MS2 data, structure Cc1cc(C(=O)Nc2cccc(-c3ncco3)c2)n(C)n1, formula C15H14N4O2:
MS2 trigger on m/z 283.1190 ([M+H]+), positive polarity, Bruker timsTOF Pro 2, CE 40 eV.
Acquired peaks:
**over 30%** 123.0557 [C6H7N2O+]; 97.0765 [C5H9N2+]; 187.0508 [C10H7N2O2+]
**5 to 30%** 144.0450 [C9H6NO+]; 159.0557 [C9H7N2O+]; 132.0450
**up to 5%** 104.0498 [C7H6N+]; 116.0497 [C8H6N+]; 89.0386
Ion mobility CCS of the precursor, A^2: 171.2
